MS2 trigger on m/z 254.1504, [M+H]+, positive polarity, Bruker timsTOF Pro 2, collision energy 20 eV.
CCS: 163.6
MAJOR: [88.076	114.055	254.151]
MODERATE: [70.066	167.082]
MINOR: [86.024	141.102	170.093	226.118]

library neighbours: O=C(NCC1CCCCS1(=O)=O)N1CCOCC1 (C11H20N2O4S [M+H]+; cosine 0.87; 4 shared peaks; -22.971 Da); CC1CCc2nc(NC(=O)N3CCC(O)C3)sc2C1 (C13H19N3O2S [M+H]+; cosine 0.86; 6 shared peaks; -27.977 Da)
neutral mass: 253.1426
candidate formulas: C12H19N3O3 (+1.9 ppm), C9H20FN3O4 (-2.6 ppm), C10H21F2N3S (+2.8 ppm), C10H24NO4P (-4.6 ppm); 9 CHNOPSFCl formulas within 10 ppm
formula: C12H19N3O3
fragments: 226.118 C10H16N3O3+, 167.082 C8H11N2O2+, 114.055 C5H8NO2+, 88.076 C4H10NO+, 70.066 C4H8N+
rdbe: 5
smiles: CC(C)(C)c1cc(NC(=O)N2CCC(O)C2)no1
name: (3S)-N-(5-tert-butyl-1,2-oxazol-3-yl)-3-hydroxypyrrolidine-1-carboxamide
